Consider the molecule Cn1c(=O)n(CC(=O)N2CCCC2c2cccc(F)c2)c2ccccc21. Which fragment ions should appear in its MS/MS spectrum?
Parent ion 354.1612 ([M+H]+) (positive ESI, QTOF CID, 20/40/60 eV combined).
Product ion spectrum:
Strong, over 30% at m/z 161.072.
Medium, 5 to 30% at m/z 92.050,133.077,189.067,354.162.
